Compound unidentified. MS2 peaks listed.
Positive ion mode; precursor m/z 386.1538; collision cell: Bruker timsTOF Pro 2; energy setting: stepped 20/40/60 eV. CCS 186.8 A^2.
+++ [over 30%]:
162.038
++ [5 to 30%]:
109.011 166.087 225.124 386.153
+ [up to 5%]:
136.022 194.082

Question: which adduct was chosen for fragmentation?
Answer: [M+H]+
Question: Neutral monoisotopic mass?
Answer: 385.1460
Question: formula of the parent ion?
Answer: C20H24N3O3S+
Question: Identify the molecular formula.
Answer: C20H23N3O3S
Question: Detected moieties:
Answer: amide, imide, benzene ring, thiazole
Question: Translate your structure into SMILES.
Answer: CC(c1nc2ccccc2s1)N(C)C(=O)CN1C(=O)CC2(CCCC2)C1=O
